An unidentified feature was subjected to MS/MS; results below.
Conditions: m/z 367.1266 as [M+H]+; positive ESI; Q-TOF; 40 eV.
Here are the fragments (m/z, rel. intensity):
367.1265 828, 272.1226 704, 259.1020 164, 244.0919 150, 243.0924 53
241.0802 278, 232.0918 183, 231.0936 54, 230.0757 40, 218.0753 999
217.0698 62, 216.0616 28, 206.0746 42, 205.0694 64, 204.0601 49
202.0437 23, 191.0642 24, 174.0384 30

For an [M+H]+ ion, the uncharged species has mass 367.1266 - 1.0073 = 366.1193 Da.
At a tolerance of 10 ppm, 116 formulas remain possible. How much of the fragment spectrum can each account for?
C18H17F3N2O3 +0.5 ppm, 100%
C14H16F2N8S +1.8 ppm, 100%
C16H22N4O2S2 +2.5 ppm, 100%
No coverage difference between C16H22N4O2S2 and C18H17F3N2O3 was observed; formula = C16H22N4O2S2 (+2.5 ppm, RDBE 8).
Working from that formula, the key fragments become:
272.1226 C15H18N3S+, loss of CH5NO2S
259.1020 C13H15N4S+, loss of C3H8O2S
241.0802 C14H13N2S+, loss of C2H10N2O2S
232.0918 C12H14N3S+, loss of C4H9NO2S
218.0753 C11H12N3S+, loss of C5H11NO2S
Candidate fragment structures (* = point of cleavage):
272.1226 *C1CCN(c2ncnc3sc4c(c23)CCCC4)CC1
Answer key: N-(1-{8-thia-4,6-diazatricyclo[7.4.0.0,2,7]trideca-1(9),2,4,6-tetraen-3-yl}piperidin-4-yl)methanesulfonamide (C16H22N4O2S2); SMILES CS(=O)(=O)NC1CCN(c2ncnc3sc4c(c23)CCCC4)CC1
